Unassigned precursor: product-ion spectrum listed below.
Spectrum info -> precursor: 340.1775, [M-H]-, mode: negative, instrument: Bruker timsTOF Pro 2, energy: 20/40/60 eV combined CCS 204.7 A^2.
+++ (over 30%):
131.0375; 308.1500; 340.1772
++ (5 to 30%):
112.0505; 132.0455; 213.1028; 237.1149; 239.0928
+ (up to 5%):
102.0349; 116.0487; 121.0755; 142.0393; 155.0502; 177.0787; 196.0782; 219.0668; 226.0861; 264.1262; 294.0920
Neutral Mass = 341.1852
Fragments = 308.1500 C17H18N5O-, 239.0928 C13H11N4O-, 237.1149 C14H13N4-, 213.1028 C13H13N2O-, 132.0455 C8H6NO-, 112.0505 C4H6N3O-, 102.0349 C7H4N-
Neutral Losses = CH4O (methanol) to 308.1500
Formula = C18H23N5O2
Rdbe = 10
Smiles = c1(C#N)ccc(OC)c(CN2CCCCC2c2nc(COC)n[nH]2)c1
